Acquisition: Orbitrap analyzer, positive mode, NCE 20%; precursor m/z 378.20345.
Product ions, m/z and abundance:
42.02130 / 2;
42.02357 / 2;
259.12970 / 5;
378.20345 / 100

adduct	[M+H]+
neutral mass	377.1964
formula	C20H23N7O
fragments	259.12970 C12H15N6O+
groups	aniline nitrogen; benzene ring; piperazine; morpholine; pyrimidine
smiles	c1ccc(N2CCN(c3nc(N4CCOCC4)c4nccnc4n3)CC2)cc1
